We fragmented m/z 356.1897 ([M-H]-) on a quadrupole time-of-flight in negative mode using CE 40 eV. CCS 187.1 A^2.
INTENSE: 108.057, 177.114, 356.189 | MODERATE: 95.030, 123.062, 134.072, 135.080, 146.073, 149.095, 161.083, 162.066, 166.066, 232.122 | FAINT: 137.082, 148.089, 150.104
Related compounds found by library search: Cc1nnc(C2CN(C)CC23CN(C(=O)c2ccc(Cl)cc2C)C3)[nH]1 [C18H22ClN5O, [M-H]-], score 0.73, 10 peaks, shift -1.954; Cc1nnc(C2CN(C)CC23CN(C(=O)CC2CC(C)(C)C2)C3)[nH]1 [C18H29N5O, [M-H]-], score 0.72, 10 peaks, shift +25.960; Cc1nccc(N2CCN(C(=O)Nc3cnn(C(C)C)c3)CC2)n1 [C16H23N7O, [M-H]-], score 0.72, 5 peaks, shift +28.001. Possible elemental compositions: C11H26ClF2N9 (+0.6 ppm), C10H27N7O7 (-0.6 ppm), C19H24FN5O (+1.4 ppm), C14H33ClN3O3P (+6.1 ppm); 39 CHNOPSFCl formulas within 10 ppm. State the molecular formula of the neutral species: C19H24FN5O. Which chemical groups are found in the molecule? amide, tertiary amine, benzene ring, pyrrolidine, aryl fluoride. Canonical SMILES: C1C(c2nnc(C)[nH]2)C2(CN1C)CN(C(=O)c1cc(F)ccc1CC)C2. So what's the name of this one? 2-(2-ethyl-5-fluorobenzoyl)-6-methyl-8-(5-methyl-4H-1,2,4-triazol-3-yl)-2,6-diazaspiro[3.4]octane.
